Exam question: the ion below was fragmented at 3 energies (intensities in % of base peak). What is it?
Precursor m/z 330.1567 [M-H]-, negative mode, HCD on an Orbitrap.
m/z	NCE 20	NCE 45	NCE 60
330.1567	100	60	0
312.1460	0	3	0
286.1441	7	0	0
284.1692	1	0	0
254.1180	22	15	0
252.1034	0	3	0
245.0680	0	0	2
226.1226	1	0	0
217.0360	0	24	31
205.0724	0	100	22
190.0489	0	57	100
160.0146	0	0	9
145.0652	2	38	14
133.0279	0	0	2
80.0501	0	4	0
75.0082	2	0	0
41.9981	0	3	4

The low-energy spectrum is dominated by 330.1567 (C16H20N5O3-), the high-energy spectrum by 190.0489 (C8H6N4O2-).
{"fragments": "217.0360 C9H5N4O3-, 205.0724 C9H9N4O2-, 190.0489 C8H6N4O2-", "formula": "C16H21N5O3", "smiles": "Cn1c(=O)c2cc(NC(=O)CCC3CCNC3)cnc2n(C)c1=O", "name": "N-{1,3-dimethyl-2,4-dioxo-1H,2H,3H,4H-pyrido[2,3-d]pyrimidin-6-yl}-3-(pyrrolidin-3-yl)propanamide"}
